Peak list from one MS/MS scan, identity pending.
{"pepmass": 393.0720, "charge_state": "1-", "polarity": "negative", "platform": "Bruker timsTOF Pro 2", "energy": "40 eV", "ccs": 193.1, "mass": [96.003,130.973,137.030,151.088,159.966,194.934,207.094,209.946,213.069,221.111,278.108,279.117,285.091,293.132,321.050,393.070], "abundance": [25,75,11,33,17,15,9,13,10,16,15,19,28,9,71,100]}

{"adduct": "[M-H]-", "precursor_ion": "C15H22ClN2O4S2-", "fragments": "321.050 C12H18ClN2O2S2-, 194.934 C5H4ClO2S2-, 151.088 C8H11N2O-, 130.973 C5H4ClS-, 96.003 C5H4S-", "formula": "C15H23ClN2O4S2", "rdbe": "5", "groups": "sulfonamide, carbamate, piperidine, thiophene, aryl chloride", "smiles": "CCOC(=O)N1CCC(C(C)NS(=O)(=O)c2cc(C)c(Cl)s2)CC1"}
